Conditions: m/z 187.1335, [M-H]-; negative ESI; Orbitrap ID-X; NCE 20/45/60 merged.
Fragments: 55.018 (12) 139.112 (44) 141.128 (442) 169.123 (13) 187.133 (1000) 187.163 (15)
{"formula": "C10H20O3", "name": "hydroxydecanoic acid", "smiles": "CCCCCCCCC(O)C(=O)O"}
